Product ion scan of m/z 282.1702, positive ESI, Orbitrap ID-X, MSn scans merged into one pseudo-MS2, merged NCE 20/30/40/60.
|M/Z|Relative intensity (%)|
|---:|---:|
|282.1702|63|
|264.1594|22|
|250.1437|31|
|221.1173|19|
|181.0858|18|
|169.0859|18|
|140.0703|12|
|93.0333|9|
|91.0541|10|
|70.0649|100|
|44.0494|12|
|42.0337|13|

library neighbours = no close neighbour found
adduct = [M+H]+
formula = C15H23NO4
precursor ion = C15H24NO4+
fragments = 264.1594 C15H22NO3+, 250.1437 C14H20NO3+, 221.1173 C13H17O3+, 181.0858 C10H13O3+, 169.0859 C9H13O3+, 70.0649 C4H8N+, 44.0494 C2H6N+, 42.0337 C2H4N+
neutral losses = H2O (water) to 264.1594, CH4O (methanol) to 250.1437
rdbe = 5
groups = alcohol, methoxy, tertiary amine, benzene ring, piperidine
name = 1-methyl-4-(2,4,6-trimethoxyphenyl)piperidin-3-ol
smiles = COc1cc(OC)c(C2CCN(C)CC2O)c(OC)c1
